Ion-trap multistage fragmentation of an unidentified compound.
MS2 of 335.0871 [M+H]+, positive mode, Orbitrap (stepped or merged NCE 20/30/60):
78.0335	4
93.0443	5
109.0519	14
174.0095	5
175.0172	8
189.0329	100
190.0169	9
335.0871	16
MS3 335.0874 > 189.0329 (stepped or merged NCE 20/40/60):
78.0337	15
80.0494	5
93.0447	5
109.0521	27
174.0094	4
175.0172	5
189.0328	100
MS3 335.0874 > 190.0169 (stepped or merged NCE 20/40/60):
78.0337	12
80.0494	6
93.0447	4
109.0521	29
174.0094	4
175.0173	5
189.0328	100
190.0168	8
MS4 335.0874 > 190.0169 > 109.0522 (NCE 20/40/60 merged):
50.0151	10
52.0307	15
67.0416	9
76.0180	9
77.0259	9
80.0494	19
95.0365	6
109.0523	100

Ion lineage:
C13H17F2N2O4S+ -(C7H8F2O)-> C6H9N2O3S+
Q: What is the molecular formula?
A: C13H16F2N2O4S
Q: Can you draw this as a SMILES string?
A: COc1ccc(S(=O)(=O)NC(=O)C2CCC(F)(F)CC2)cn1
